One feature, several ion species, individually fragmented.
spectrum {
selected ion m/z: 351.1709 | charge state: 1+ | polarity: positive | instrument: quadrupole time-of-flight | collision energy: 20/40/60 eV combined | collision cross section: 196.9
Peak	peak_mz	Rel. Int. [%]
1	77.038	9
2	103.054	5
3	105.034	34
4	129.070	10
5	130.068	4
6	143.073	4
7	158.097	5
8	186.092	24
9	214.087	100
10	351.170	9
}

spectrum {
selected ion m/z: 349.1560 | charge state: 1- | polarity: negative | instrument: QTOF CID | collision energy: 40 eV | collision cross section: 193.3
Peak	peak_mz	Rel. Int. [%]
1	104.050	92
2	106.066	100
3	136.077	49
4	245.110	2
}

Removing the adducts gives 350.1636 from 351.1709 as [M+H]+; 350.1633 from 349.1560 as [M-H]-.
Question: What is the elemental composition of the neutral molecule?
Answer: C21H22N2O3
Question: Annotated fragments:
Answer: from the [M-H]- precursor, 136.077 C8H10NO-; 106.066 C7H8N-; 104.050 C7H6N-
Question: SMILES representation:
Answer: COCc1ccc(NC(=O)CCCc2ncc(-c3ccccc3)o2)cc1
